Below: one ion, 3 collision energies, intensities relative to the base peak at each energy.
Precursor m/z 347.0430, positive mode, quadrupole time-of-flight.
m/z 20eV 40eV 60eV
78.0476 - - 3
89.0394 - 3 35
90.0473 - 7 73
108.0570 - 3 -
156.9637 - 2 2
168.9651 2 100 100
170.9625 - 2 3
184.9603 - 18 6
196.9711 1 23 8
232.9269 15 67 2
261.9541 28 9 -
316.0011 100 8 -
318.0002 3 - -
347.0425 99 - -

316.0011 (C12H15BrNO2S+) is most intense at low collision energy but is overtaken by 168.9651 (C7H6Br+) at high collision energy.
{"adduct": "[M+H]+", "fragments": "316.0011 C12H15BrNO2S+; 261.9541 C8H9BrNO2S+; 232.9269 C7H6BrO2S+; 168.9651 C7H6Br+; 90.0473 C7H6+; 89.0394 C7H5+", "formula": "C13H19BrN2O2S", "smiles": "c1(Br)cc(C)ccc1S(=O)(=O)N1CCCC(NC)C1"}
